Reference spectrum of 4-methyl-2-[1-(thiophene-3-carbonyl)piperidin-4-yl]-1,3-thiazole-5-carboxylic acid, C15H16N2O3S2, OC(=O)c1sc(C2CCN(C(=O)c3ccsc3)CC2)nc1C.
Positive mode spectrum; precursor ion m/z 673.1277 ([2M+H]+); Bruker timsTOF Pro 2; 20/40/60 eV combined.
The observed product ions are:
110.9903 55 C5H3OS+
113.9892 3
124.0764 4
128.1064 3
142.0845 3
337.0672 100 C15H17N2O3S2+
